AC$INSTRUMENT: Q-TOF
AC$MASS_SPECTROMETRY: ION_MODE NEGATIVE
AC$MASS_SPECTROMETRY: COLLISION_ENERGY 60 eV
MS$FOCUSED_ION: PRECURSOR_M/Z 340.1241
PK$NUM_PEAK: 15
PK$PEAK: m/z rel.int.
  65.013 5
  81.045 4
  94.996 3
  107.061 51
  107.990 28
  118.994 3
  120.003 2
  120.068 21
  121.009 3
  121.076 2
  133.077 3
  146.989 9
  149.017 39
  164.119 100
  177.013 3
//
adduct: [M-H]-
formula: C17H19N5OS
smiles: Cc1n[nH]cc1C1CCN(C(=O)c2cc(-c3cccs3)n[nH]2)CC1
